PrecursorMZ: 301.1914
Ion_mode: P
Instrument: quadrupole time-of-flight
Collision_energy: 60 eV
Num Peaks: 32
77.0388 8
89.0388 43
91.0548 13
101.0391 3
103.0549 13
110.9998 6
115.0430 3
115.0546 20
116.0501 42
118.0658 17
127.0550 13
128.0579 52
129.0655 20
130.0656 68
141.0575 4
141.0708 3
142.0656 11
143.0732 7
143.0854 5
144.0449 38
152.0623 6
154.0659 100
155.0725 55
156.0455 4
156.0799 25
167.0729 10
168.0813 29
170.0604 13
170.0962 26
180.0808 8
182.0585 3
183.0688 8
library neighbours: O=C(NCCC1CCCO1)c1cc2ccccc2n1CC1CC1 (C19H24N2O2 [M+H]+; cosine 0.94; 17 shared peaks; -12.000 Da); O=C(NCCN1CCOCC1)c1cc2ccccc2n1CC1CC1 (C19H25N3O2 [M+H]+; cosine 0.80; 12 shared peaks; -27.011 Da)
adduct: [M+H]+
neutral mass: 300.1838
candidate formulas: C10H26ClFN6O (+0.2 ppm), C18H24N2O2 (+1.2 ppm), C15H25FN2O3 (-2.7 ppm); 16 CHNOPSFCl formulas within 10 ppm
formula: C18H24N2O2
fragments: 155.0725 C11H9N+; 154.0659 C11H8N+; 130.0656 C9H8N+
groups: amide, alcohol, benzene ring, indole
smiles: CCC(O)CCNC(=O)c1cc2ccccc2n1CC1CC1
